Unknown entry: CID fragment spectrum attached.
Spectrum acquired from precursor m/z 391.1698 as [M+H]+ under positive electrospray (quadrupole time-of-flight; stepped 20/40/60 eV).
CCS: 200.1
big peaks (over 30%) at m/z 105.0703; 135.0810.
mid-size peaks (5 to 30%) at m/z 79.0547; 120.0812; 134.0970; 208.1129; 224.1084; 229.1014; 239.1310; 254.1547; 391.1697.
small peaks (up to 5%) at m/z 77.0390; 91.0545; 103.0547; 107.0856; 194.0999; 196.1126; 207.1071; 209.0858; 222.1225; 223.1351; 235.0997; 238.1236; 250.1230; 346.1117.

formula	C20H26N2O4S
smiles	COc1ccc(C)cc1CC(=O)Nc1cc(S(=O)(=O)N(C)C)cc(C)c1C
